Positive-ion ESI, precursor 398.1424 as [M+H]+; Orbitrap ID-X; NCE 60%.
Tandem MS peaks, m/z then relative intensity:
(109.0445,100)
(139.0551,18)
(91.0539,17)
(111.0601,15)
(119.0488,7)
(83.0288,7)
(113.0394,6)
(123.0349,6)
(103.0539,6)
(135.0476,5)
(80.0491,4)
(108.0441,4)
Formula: C20H17F2N5O2. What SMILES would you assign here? Cc1c(-c2nc(Cc3cccc(F)c3)no2)nnn1CCOc1ccc(F)cc1.
